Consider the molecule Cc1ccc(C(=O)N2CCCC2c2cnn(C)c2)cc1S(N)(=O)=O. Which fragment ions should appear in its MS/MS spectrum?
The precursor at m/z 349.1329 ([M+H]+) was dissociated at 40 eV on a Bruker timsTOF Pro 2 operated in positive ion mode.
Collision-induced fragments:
{"peaks": [[117.0340,191,"C8H5O+"],[133.0764,66,"C8H9N2+"],[135.0918,96,"C8H11N2+"],[151.9927,82],[153.0008,118,"C7H5O2S+"],[158.0966,85,"C11H12N+"],[180.9962,301,"C8H5O3S+"],[186.0919,171,"C12H12NO+"],[198.0226,999,"C8H8NO3S+"],[199.0873,106],[200.0204,74],[212.1068,63],[223.1167,76],[239.1174,149],[251.1416,62],[268.1448,77,"C16H18N3O+"]]}
